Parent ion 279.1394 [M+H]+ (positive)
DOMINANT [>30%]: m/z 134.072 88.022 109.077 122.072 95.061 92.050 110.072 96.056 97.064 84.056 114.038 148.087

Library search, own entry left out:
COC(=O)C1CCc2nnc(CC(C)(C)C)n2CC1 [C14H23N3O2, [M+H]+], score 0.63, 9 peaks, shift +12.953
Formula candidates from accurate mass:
C12H18N6S (+2.7 ppm), C13H20F2O4 (-3.0 ppm), C11H20ClFN4O (+4.2 ppm), C11H19F5O2 (+5.8 ppm), C8H18N6O5 (-6.3 ppm); 20 CHNOPSFCl formulas within 10 ppm
Molecular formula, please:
C12H18N6S
Which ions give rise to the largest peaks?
134.072 C7H8N3+; 122.072 C6H8N3+; 110.072 C5H8N3+; 109.077 C6H9N2+; 97.064 C4H7N3+; 96.056 C4H6N3+; 95.061 C5H7N2+; 84.056 C3H6N3+
Predicted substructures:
piperidine
Name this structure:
1-(3-ethyl-1,2,4-thiadiazol-5-yl)-2-(5-methyl-1H-1,2,4-triazol-3-yl)piperidine
Proposed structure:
CCc1nsc(N2CCCCC2c2n[nH]c(C)n2)n1
Which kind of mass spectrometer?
Bruker timsTOF Pro 2
Which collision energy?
60 eV
CCS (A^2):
161.5
